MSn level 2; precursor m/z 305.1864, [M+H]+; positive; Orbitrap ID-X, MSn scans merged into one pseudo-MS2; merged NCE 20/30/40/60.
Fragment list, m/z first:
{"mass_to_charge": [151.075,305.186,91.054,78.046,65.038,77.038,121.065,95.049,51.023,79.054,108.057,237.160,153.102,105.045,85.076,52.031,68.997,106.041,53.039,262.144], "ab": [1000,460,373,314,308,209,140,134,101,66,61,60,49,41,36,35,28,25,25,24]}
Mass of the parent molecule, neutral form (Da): 304.1787
Which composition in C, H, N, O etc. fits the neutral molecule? C17H24N2O3
Top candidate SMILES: COc1cc(CN2CCN(C(=O)C3CC3)CC2)cc(OC)c1
